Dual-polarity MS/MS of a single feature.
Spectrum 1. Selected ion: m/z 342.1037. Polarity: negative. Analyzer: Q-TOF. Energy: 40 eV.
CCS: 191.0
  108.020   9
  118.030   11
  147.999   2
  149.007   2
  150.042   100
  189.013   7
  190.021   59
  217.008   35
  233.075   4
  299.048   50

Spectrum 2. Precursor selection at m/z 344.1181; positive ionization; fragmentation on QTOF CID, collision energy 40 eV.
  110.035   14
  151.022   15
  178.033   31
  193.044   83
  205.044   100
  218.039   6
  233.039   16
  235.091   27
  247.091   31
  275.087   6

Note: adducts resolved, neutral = 343.1110 from 342.1037 as [M-H]-, 343.1108 from 344.1181 as [M+H]+.
1. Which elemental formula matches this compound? C16H17N5O2S
2. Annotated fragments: from the [M-H]- precursor, 299.048 C13H9N5O2S-, 217.008 C10H5N2O2S-, 190.021 C7H4N5S-, 189.013 C9H5N2OS-, 108.020 C4H2N3O-
3. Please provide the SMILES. CC(C)Oc1ccc(-c2csc(NC(=O)Cn3cncn3)n2)cc1
